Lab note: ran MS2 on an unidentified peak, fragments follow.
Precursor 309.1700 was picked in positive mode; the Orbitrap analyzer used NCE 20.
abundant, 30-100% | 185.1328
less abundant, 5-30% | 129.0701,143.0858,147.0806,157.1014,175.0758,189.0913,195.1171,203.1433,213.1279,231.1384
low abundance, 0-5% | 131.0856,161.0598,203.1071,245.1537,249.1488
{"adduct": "[M+H]+", "formula": "C17H24O5", "smiles": "C=C1C(=O)OC2CC(C)=C(C(C)CCCOC(C)=O)C(O)C12", "name": "Inulicin"}
